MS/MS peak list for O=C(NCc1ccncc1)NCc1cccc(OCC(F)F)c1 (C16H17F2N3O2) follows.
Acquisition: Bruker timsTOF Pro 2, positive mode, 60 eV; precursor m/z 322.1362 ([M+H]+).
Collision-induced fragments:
80.0495; I=43 [C5H6N+]
91.0544; I=7 [C7H7+]
92.0500; I=9 [C6H6N+]
93.0576; I=100 [C6H7N+]
107.0493; I=6 [C7H7O+]
107.0608; I=46 [C6H7N2+]
135.0556; I=68 [C7H7N2O+]
171.0620; I=15 [C9H9F2O+]
